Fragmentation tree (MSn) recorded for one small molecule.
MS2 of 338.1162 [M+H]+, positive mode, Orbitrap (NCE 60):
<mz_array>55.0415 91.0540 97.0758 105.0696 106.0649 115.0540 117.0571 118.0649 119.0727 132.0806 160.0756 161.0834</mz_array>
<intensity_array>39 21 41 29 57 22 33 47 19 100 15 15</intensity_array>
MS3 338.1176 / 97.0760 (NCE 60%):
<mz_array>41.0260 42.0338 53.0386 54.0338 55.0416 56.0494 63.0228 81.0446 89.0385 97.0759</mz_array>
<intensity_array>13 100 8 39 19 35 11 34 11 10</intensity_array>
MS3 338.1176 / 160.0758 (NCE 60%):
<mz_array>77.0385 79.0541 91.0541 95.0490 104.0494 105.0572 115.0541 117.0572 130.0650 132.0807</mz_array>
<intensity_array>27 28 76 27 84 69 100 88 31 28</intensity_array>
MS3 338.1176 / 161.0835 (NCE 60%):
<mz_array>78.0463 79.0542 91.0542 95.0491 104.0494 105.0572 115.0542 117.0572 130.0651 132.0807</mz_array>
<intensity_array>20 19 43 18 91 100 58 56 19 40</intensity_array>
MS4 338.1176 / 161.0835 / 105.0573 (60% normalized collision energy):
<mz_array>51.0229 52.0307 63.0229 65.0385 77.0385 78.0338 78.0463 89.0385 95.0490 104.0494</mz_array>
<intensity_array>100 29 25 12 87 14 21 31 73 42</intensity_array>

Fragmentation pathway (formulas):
C15H20N3O4S+, minus C10H11NO4S gives C5H9N2+
C15H20N3O4S+, minus C5H10N2O3S gives C10H10NO+
C15H20N3O4S+, minus C5H9N2O3S gives C10H11NO+, minus C3H4O gives C7H7N+
FORMULA: C15H19N3O4S
SMILES: Cc1cnn(C)c1S(=O)(=O)Nc1ccc(CCCC(=O)O)cc1
